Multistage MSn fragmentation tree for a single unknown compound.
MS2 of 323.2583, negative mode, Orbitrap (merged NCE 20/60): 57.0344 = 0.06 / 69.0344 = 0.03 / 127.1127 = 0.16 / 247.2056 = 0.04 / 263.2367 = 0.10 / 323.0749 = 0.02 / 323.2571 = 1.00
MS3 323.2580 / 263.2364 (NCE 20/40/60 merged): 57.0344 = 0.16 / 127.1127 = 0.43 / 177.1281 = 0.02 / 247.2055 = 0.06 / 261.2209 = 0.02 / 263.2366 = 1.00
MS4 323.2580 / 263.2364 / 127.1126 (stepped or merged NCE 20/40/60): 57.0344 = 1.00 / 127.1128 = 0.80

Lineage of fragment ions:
C20H35O3-, minus C2H4O2 gives C18H31O-, minus C10H16 gives C8H15O-
{"adduct": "[M-H]-", "formula": "C20H36O3", "smiles": "CC(CCC1C(C)(O)CCC2C(C)(C)CCCC21C)CC(=O)O"}
